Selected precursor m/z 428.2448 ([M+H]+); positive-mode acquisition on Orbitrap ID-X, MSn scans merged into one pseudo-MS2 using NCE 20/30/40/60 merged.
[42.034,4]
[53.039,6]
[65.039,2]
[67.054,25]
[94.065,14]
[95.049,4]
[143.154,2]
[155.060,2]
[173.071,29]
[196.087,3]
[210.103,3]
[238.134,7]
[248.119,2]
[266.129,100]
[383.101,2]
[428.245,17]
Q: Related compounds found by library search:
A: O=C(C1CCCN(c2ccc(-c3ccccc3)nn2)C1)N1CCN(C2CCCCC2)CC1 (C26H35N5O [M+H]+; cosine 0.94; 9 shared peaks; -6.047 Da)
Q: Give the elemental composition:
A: C26H29N5O
Q: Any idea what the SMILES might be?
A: O=C(C1CCCN(c2ccc(-c3ccccc3)nn2)C1)N1CCN(c2ccccc2)CC1
